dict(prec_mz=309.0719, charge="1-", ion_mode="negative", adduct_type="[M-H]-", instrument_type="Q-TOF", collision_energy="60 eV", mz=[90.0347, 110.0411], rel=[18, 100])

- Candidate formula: C14H15FN2O3S
- Formula, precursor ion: C14H14FN2O3S-
- Fragment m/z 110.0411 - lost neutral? C8H9NO3S
- Top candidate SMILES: Cc1cc(CS(=O)C(C)C(=O)Nc2ccccc2F)no1
